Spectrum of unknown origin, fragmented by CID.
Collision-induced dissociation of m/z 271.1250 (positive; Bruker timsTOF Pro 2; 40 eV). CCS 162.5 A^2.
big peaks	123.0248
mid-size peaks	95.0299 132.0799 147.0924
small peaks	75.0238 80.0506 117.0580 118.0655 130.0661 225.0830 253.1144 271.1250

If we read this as [M+H]+, the neutral should be 271.1250 - 1.0073 = 270.1177 Da.
24 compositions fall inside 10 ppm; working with C16H15FN2O (+3.3 ppm; RDBE 10).
Key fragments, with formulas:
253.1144 C16H14FN2+, loss of water (H2O)
132.0799 C9H10N+, loss of C7H6FNO
123.0248 C7H4FO+, loss of C9H12N2
95.0299 C6H4F+, loss of C10H12N2O
The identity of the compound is O=C(c1ccccc1F)N1CCCC1c1cccnc1, formula C16H15FN2O.
